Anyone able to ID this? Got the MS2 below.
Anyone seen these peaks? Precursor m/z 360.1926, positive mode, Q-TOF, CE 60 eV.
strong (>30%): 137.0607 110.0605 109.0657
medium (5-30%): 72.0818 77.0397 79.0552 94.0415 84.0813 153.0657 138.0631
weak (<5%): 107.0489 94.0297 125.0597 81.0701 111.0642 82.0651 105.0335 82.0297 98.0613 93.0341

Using [M+H]+, the arithmetic 360.1926 - 1.0073 gives 359.1853 Da for M.
Exam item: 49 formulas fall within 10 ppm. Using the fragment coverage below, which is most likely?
C12H25N9O2S +0.4 ppm, 99%
C16H26FN3O5 -0.9 ppm, 99%
C19H25N3O4 +2.3 ppm, 99%
C14H26ClN7O2 +4.7 ppm, 99%
C13H26N7O3P +5.1 ppm, 99%
Equal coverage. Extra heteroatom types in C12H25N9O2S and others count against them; C19H25N3O4 stands (+2.3 ppm, RDBE 9).
Formulas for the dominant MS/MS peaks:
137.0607 C8H9O2+, loss of C11H17N3O2
110.0605 C6H8NO+, loss of C13H18N2O3
109.0657 C7H9O+, loss of C12H17N3O3
84.0813 C5H10N+, loss of C14H16N2O4
79.0552 C6H7+, loss of C13H19N3O4
77.0397 C6H5+, loss of C13H21N3O4; phenyl
72.0818 C4H10N+, loss of C15H16N2O4
So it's COc1ccc2c(c1)OC(C)(C)CN(C(=O)NCCc1cc(C)no1)C2, which fits C19H25N3O4.
